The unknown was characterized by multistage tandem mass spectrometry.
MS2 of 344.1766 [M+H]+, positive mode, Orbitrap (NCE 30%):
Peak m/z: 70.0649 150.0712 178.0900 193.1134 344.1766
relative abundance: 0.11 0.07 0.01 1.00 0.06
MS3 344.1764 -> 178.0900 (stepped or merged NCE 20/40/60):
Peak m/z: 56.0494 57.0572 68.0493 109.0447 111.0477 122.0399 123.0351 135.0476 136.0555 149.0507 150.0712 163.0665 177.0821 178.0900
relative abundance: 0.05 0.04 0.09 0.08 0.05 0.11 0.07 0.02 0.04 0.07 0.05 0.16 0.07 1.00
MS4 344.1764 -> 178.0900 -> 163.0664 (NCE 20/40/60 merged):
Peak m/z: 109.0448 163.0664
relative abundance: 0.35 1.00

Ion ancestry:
C19H23FN3O2+ -(C9H12NO2)-> C10H11FN2+ -(CH3)-> C9H8FN2+
1. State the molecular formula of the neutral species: C19H22FN3O2
2. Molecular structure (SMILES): Cc1ccc(O)c(NC(=O)CN2CCN(c3ccc(F)cc3)CC2)c1
3. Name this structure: 2-[4-(4-fluorophenyl)-1-piperazinyl]-N-(2-hydroxy-5-methylphenyl)acetamide
